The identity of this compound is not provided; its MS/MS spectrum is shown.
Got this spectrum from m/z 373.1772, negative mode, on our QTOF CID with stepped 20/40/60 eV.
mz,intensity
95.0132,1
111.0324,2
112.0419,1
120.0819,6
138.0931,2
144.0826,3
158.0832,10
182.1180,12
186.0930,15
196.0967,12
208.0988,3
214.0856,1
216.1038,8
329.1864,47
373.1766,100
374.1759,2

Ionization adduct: [M-H]-
Empirical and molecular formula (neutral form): C20H26N2O5
Translate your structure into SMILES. Cc1cccc(N2CC(C(=O)N(CC(=O)O)C3CCOCC3)CC2=O)c1C
